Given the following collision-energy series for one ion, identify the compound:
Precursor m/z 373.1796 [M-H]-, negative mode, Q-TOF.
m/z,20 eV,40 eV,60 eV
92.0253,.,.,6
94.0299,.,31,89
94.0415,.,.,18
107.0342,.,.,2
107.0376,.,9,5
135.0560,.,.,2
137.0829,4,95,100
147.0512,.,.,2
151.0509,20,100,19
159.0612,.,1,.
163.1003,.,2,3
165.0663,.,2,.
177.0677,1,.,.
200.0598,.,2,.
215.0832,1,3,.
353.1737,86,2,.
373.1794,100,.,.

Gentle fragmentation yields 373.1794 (C18H22FN6O2-) as the main ion, while stronger fragmentation makes 137.0829 (C6H9N4-) the main ion.
{"fragments": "353.1737 C18H21N6O2-; 151.0509 C7H7N2O2-; 137.0829 C6H9N4-; 94.0415 C4H4N3-; 94.0299 C5H4NO-", "formula": "C18H23FN6O2", "smiles": "CN(CC1CC(F)CN1c1ccnc(N(C)C)n1)C(=O)c1ncccc1O"}
